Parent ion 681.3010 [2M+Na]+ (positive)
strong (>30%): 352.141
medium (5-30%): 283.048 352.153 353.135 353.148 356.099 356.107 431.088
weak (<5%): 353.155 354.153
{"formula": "C18H23N3OS", "instrument": "Bruker timsTOF Pro 2", "collision_energy": "20 eV", "ccs": "243.8"}
